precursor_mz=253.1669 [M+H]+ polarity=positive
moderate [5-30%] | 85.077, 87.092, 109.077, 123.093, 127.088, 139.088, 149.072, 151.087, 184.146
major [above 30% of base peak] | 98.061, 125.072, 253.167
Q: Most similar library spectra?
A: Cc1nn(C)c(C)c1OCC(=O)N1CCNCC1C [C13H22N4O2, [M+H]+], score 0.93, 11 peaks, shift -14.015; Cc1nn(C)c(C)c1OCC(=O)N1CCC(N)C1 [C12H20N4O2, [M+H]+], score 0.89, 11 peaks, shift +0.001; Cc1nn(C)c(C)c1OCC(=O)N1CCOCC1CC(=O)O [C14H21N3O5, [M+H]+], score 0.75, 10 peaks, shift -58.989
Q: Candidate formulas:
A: C10H25N2O3P (-2.6 ppm), C11H25ClN2O2 (-3.3 ppm), C12H20N4O2 (+4.0 ppm), C11H24O6 (+9.3 ppm), C9H24N4O2S (-9.4 ppm); 7 CHNOPSFCl formulas within 10 ppm
Q: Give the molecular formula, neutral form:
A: C12H20N4O2
Q: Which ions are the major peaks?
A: 125.072 C6H9N2O+; 123.093 C7H11N2+; 98.061 C5H8NO+
Q: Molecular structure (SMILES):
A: Cc1nn(C)c(C)c1OCC(=O)N1CCNCC1
Q: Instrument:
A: Bruker timsTOF Pro 2
Q: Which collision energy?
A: 20/40/60 eV combined
Q: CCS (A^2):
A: 160.8
